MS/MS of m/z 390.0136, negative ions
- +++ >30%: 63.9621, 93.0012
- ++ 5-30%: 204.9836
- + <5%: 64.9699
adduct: [M-H]-
candidate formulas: C11H15F2NO8S2 (+0.4 ppm), C14H12ClF2N3O4S (+0.9 ppm), C16H3F2N9S (+2.2 ppm); 103 CHNOPSFCl formulas within 5 ppm
formula: C14H12ClF2N3O4S
smiles: CCS(=O)(=O)c1ncc(Cl)c(C(=O)Nc2ccc(OC(F)F)cc2)n1
instrument: Orbitrap ID-X, MSn scans merged into one pseudo-MS2
collision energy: NCE 20/30/40/60 merged
